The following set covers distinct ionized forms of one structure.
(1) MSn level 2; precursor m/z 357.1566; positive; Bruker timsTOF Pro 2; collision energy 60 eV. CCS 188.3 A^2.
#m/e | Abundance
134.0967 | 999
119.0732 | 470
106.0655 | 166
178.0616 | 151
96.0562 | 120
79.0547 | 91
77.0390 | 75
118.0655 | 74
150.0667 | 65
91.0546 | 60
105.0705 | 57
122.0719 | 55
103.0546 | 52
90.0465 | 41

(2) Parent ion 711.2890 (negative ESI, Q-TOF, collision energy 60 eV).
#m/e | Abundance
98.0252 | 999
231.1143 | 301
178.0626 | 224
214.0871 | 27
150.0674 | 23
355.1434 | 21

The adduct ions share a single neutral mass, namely 356.1493 from 357.1566 as [M+H]+; 356.1481 from 711.2890 as [2M-H]-.
{"formula": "C18H20N4O4", "fragments": "from the [2M-H]- precursor, 231.1143 C13H15N2O2-, 178.0626 C8H8N3O2-, 98.0252 C4H4NO2-", "smiles": "OC(=O)Cn1ccc(NC(=O)C2CC(=O)N(c3ccc(CC)cc3)C2)n1"}
